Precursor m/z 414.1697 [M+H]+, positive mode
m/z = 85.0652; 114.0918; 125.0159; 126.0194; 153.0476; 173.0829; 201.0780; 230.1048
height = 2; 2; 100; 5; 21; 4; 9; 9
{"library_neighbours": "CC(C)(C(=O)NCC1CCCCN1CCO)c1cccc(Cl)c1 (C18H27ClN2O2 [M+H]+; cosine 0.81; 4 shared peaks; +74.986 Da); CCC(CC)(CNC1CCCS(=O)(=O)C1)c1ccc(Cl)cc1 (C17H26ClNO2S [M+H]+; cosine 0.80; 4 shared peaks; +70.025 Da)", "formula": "C21H24ClN5O2", "fragments": "201.0780 C10H9N4O+; 153.0476 C9H10Cl+; 125.0159 C7H6Cl+", "diagnostic_ions": "125.0159 = chlorobenzyl", "smiles": "CCC(c1ccc(Cl)cc1)N1CCC(OC)(c2nc(-c3cnccn3)no2)CC1", "instrument": "Bruker timsTOF Pro 2", "collision_energy": "40 eV", "ccs": "196.4"}
